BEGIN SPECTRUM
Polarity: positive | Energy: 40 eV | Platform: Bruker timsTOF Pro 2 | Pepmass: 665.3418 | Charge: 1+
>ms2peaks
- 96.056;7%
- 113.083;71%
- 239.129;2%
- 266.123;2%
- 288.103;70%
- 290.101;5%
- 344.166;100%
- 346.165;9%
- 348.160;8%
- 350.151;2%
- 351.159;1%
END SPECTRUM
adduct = [2M+Na]+
formula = C18H27NO2S
smiles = CC(C)(C)S(=O)Cc1cccc(NC(=O)C2CCCCC2)c1
name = N-{3-[(2-methylpropane-2-sulfinyl)methyl]phenyl}cyclohexanecarboxamide
